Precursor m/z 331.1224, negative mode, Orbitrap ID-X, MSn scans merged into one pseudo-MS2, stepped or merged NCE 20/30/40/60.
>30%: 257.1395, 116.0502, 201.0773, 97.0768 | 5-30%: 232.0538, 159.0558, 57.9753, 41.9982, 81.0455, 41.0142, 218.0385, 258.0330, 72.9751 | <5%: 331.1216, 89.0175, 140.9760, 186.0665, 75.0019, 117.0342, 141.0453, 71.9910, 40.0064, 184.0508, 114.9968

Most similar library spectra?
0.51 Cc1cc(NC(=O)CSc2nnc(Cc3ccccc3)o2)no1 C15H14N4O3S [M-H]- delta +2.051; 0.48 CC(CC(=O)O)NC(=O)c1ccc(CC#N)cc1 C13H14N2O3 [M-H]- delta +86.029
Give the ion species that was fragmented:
[M-H]-
Possible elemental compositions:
C11H20F4N4OS (+0.8 ppm), C13H24ClF3N2S (-1.2 ppm), C15H22ClFN2O3 (-1.9 ppm), C16H20N4O2S (-3.1 ppm); 30 CHNOPSFCl formulas within 5 ppm
What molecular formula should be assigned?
C16H20N4O2S
Proposed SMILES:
CC(C)(C)NC(=O)CSc1nc(=O)c(-c2ccccc2)c(N)[nH]1
